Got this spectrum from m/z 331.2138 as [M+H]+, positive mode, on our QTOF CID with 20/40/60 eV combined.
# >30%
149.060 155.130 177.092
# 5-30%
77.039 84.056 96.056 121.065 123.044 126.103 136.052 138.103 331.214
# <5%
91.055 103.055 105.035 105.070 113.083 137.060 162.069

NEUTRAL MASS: 330.2056
PRECURSOR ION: C18H27N4O2+
FORMULA: C18H26N4O2
SMILES: O1CCOc2cc(C(CC)NCc3nnc(C)n3CCC)ccc21
